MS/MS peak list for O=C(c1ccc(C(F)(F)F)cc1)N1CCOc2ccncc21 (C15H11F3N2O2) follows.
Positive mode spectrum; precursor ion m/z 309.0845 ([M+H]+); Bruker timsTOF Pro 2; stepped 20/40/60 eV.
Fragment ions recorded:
309.0851=100 "C15H12F3N2O2+"
173.0220=69 "C8H4F3O+"
145.0266=59 "C7H4F3+"
135.0559=18
109.0525=9 "C6H7NO+"
95.0343=6
121.0401=4 "C6H5N2O+"
126.0278=3 "C7H4F2+"
